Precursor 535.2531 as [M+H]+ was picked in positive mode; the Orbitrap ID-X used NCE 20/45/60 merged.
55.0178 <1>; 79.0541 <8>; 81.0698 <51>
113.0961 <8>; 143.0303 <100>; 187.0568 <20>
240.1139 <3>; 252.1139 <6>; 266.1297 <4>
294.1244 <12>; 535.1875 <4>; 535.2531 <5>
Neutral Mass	534.2442
Candidate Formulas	C31H41Cl2FO2 (-1.8 ppm), C30H32F2N4O3 (+3.0 ppm), C24H41Cl2FN6S (-3.0 ppm); 169 CHNOPSFCl formulas within 5 ppm
Formula	C30H32F2N4O3
Precursor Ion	C30H33F2N4O3+
Fragments	113.0961 C7H13O+, 81.0698 C6H9+, 79.0541 C6H7+
Name	Inobrodib
Smiles	COC1CCC(n2c(C3CCCC(=O)N3c3ccc(F)c(F)c3)nc3cc(-c4c(C)noc4C)ccc32)CC1
